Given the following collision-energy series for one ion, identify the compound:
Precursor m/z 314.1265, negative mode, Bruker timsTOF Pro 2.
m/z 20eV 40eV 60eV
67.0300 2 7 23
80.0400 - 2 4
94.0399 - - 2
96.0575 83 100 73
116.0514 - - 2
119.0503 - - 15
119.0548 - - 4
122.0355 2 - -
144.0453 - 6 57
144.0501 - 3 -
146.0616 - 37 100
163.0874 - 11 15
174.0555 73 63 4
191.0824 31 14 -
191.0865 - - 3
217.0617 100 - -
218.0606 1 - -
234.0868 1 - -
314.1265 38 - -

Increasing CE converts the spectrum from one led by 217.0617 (C11H9N2O3-) to one led by 146.0616 (C9H8NO-).
What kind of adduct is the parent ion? [M-H]-
Which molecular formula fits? C15H17N5O3
Best-matching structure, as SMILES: c12cc(C(C)NC(=O)NCc3cc[nH]n3)ccc1OCC(=O)N2
